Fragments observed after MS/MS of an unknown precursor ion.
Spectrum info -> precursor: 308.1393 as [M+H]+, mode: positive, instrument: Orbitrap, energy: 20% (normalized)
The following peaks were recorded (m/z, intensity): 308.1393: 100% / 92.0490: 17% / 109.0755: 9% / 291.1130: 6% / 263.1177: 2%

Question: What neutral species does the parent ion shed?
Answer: H3N (ammonia) to 291.1130
Question: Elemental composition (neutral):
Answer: C18H17N3O2
Question: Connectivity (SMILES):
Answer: Cc1ccc(-c2cc(CC(=O)NCc3cccnc3)no2)cc1
